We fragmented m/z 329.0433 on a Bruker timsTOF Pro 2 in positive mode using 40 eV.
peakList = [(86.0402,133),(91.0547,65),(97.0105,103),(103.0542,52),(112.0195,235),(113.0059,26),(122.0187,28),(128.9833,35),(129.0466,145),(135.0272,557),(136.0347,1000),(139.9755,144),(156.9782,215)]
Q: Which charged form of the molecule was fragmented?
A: [M+H]+
Q: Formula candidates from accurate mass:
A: C13H13FN2O3S2 (+2.6 ppm), C12H18ClFO3S2 (-3.0 ppm), C11H2F2N10O (-6.4 ppm), C17H9FO6 (-7.0 ppm); 113 CHNOPSFCl formulas within 10 ppm
Q: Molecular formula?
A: C13H13FN2O3S2
Q: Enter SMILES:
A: CC1CC(NC(=O)c2cc(F)c[nH]2)c2ccsc2S1(=O)=O
